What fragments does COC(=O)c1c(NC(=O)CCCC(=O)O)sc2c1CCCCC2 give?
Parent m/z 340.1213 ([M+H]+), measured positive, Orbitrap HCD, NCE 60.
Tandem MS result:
(87.0439;72)|(140.0163;21)|(194.0632;89)|(206.0996;38)|(220.0425;19)|(236.0737;100)|(262.0893;39)|(290.0845;19)
